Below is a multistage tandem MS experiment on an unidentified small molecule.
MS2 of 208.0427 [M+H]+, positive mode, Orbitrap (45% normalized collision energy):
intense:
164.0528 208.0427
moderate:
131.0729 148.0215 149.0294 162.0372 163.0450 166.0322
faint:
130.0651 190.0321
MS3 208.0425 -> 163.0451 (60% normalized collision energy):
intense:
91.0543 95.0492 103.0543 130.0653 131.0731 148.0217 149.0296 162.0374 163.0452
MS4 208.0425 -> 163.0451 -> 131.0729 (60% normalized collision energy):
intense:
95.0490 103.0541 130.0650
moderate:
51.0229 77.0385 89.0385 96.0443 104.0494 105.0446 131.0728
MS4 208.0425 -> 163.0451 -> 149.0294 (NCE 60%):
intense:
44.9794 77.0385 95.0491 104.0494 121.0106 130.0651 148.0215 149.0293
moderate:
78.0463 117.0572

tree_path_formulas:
C10H10NO2S+ -(CHO2)-> C9H9NS+ -(S)-> C9H9N+
C10H10NO2S+ -(CHO2)-> C9H9NS+ -(CH2)-> C8H7NS+
1. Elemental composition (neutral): C10H9NO2S
2. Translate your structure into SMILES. O=C(O)c1sc2nc(C)ccc2c1C
